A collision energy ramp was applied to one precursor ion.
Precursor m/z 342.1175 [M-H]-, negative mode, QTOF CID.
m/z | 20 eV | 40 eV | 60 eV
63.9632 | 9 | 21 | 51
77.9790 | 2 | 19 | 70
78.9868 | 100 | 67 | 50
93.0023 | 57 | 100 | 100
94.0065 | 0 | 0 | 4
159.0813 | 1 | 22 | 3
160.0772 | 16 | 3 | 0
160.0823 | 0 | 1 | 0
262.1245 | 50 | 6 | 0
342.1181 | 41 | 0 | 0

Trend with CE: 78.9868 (CH3O2S-) dominant early, 93.0023 (C2H5O2S-) dominant late.
Question: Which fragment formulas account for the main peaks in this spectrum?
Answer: 262.1245 C18H16NO-, 160.0772 C10H10NO-, 159.0813 C11H11O-, 93.0023 C2H5O2S-, 78.9868 CH3O2S-, 77.9790 CH2O2S-, 63.9632 O2S-
Question: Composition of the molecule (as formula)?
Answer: C19H21NO3S
Question: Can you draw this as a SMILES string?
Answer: CS(=O)(=O)CC(NC(=O)c1ccc2c(c1)CCC2)c1ccccc1
